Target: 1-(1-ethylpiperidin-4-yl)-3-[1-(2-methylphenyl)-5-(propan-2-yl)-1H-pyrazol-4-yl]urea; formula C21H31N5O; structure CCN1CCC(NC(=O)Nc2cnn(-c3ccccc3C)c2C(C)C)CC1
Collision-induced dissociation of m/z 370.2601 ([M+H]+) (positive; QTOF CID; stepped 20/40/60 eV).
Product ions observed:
>30%: 370.2607,112.1129
5-30%: 242.1284,155.1185,129.1395,84.0810
<5%: 216.1500,200.0826,110.0974
